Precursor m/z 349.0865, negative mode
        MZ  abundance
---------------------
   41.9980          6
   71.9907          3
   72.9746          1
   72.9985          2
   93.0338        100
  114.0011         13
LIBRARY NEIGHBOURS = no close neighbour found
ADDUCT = [M-H]-
FORMULA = C16H18N2O5S
CLASS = Carboxylic acids and derivatives
NP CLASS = Amino acids and Peptides / β-lactams / Penicillins
GROUPS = carboxylic acid, amide, lactam, thioether, benzene ring
NAME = penicillin v
SMILES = CC1(C)SC2C(NC(=O)COc3ccccc3)C(=O)N2C1C(=O)O
REPORTED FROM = Sarocladium strictum
INSTRUMENT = Orbitrap ID-X
COLLISION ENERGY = NCE 60
